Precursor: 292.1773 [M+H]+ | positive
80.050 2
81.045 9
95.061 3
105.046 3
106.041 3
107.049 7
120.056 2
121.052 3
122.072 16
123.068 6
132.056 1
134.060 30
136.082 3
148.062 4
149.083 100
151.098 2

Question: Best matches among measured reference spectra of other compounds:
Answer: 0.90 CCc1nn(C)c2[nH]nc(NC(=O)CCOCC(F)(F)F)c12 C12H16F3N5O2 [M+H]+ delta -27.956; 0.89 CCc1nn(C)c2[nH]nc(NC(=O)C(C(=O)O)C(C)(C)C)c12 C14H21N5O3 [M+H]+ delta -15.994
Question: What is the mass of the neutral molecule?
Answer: 291.1695
Question: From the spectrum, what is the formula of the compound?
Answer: C14H21N5O2
Question: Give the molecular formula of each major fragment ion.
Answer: 149.083 C7H9N4+, 123.068 C5H7N4+, 107.049 C7H7O+
Question: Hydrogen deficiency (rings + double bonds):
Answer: 7
Question: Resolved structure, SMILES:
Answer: CCc1nn(C)c2[nH]nc(NC(=O)C3CCCOC3C)c12
Question: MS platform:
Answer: Bruker timsTOF Pro 2
Question: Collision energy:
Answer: 60 eV
Question: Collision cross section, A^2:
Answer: 172.3
